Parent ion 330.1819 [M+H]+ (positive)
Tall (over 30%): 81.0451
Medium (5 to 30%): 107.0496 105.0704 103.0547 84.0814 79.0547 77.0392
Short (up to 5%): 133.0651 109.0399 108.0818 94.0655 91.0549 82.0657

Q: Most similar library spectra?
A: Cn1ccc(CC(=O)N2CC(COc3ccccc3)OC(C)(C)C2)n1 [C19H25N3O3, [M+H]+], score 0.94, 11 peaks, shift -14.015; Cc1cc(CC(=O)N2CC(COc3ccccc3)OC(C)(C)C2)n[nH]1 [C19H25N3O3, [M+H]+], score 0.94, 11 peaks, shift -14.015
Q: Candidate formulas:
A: C18H23N3O3 (+2.1 ppm), C15H30ClF2NS (-2.8 ppm), C11H28N3O6P (+9.3 ppm); 35 CHNOPSFCl formulas within 10 ppm
Q: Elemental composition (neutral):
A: C18H23N3O3
Q: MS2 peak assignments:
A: 109.0399 C5H5N2O+; 107.0496 C7H7O+; 105.0704 C8H9+; 103.0547 C8H7+; 84.0814 C5H10N+; 81.0451 C4H5N2+; 79.0547 C6H7+; 77.0392 C6H5+
Q: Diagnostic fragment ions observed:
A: 77.0392 = phenyl
Q: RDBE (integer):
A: 9
Q: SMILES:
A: c1cccc(OCC2CN(C(=O)Cc3ccn[nH]3)CC(C)(C)O2)c1
Q: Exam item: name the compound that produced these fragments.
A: 1-[2,2-dimethyl-6-(phenoxymethyl)morpholin-4-yl]-2-(1H-pyrazol-5-yl)ethan-1-one
Q: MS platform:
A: Bruker timsTOF Pro 2
Q: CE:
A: 60 eV
Q: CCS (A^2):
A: 183.8
